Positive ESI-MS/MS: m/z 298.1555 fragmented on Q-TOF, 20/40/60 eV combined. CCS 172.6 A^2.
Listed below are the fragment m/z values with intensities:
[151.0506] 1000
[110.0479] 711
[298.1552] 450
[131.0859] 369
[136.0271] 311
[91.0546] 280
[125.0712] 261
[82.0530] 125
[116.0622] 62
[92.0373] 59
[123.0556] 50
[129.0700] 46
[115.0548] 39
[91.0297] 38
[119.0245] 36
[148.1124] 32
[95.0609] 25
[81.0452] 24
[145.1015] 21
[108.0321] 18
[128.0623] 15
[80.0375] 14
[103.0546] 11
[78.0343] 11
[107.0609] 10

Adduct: [M+H]+
Formula: C17H19N3O2
Groups: methoxy, urea, benzene ring, pyridine
Smiles: COc1ncccc1NC(=O)NC(c1ccccc1)C1CC1
Name: 1-[cyclopropyl(phenyl)methyl]-3-(2-methoxypyridin-3-yl)urea
